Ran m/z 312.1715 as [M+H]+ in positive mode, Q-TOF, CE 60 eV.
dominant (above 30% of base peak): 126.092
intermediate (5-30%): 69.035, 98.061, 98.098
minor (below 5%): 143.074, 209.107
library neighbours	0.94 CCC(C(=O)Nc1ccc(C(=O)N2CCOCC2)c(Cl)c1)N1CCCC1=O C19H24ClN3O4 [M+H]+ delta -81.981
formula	C18H21N3O2
fragments	143.074 C10H9N+; 126.092 C7H12NO+; 98.098 C6H12N+; 98.061 C5H8NO+; 69.035 C4H5O+
smiles	CCC(C(=O)Nc1cc(C)cc2cccnc12)N1CCCC1=O
